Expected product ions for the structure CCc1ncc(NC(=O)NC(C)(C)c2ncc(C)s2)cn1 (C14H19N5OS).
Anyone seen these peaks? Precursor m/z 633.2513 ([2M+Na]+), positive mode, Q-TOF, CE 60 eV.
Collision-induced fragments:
MODERATE, 5 to 30%: 205.0394; 217.1117
INTENSE, over 30%: 179.0615 [C7H12N2NaS+]
CCS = 242.1
